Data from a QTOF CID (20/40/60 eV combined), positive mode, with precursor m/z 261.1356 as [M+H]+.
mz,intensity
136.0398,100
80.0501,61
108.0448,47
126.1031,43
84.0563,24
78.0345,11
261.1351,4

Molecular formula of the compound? C13H16N4O2
Structure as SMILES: c1ccc(=O)n(CC(=O)Nc2ccnn2C(C)C)c1
